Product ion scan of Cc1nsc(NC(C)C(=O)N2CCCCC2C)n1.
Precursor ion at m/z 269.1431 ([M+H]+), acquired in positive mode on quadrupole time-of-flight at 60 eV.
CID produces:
strong (>30%): 74.006 101.017 [C3H5N2S+] 142.044 [C5H8N3S+]
medium (5-30%): 69.045 [C3H5N2+] 98.097 [C6H12N+] 100.112 [C6H14N+]
CCS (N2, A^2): 163.6
